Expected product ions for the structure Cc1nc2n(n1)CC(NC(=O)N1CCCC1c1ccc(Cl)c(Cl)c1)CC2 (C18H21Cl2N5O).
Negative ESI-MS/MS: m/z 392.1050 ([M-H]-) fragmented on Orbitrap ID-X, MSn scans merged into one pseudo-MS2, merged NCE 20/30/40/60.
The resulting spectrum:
**S [>30%]** 41.9983 [CNO-] 144.9612 [C6H3Cl2-] 177.0777 [C8H9N4O-] 392.1047 [C18H20Cl2N5O-]
**M [5-30%]** 95.0490 [C4H5N3-] 134.0724 [C7H8N3-] 214.0188 [C10H10Cl2N-]
